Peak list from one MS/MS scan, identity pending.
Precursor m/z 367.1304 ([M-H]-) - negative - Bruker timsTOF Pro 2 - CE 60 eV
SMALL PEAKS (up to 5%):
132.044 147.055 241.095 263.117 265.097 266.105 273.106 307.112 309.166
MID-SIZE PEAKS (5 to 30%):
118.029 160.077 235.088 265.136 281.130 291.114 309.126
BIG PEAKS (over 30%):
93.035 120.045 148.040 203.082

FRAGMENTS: 291.114 C18H15N2O2-; 160.077 C10H10NO-; 148.040 C8H6NO2-; 120.045 C7H6NO-; 93.035 C6H5O-
FORMULA: C20H20N2O5
RDBE: 12
SMILES: c1cc(CNC(=O)c2ccc(N3CCCC3=O)cc2)cc(OCC(=O)O)c1
